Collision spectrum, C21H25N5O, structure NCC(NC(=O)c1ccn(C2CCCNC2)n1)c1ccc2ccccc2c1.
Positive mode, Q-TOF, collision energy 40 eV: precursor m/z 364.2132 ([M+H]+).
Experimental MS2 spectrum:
strong (>30%): 84.081 153.071 170.097
medium (5-30%): 95.025 143.086 178.098 264.113
weak (<5%): 112.051 246.103
Ion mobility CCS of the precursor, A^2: 193.8
